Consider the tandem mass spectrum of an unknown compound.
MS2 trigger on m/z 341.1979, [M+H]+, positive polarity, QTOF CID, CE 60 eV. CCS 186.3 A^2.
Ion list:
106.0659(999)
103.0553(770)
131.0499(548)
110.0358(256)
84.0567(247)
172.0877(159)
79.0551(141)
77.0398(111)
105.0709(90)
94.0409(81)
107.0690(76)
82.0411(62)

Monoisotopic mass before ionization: 340.1899. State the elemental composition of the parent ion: C19H25N4O2+. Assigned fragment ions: 131.0499 C9H7O+, 110.0358 C4H4N3O+, 106.0659 C7H8N+, 103.0553 C8H7+, 84.0567 C3H6N3+. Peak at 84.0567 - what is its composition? C3H6N3+. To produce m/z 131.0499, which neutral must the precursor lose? C10H18N4O. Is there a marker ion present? 77.0398 = phenyl. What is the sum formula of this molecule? C19H24N4O2. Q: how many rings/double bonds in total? 10. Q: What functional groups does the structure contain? amide, benzene ring, pyrazole. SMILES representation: c1cccc(C(CC(=O)Nc2ccnn2C2CCCC2)NC(C)=O)c1.
